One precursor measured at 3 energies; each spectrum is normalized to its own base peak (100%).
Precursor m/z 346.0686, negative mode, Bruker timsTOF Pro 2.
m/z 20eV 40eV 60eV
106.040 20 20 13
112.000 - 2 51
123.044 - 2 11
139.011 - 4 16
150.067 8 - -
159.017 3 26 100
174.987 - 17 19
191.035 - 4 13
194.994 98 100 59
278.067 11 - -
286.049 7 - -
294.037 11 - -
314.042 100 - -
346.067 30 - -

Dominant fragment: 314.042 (C12H8ClF3N5-) at low energy, 159.017 (C6H2F3N2-) at high energy.
1. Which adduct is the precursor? [M-H]-
2. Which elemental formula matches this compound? C13H13ClF3N5O
3. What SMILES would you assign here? COC1CC(c2ncn[nH]2)N(c2ncc(C(F)(F)F)cc2Cl)C1
4. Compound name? 3-chloro-2-[(2S,4R)-4-methoxy-2-(1H-1,2,4-triazol-5-yl)pyrrolidin-1-yl]-5-(trifluoromethyl)pyridine
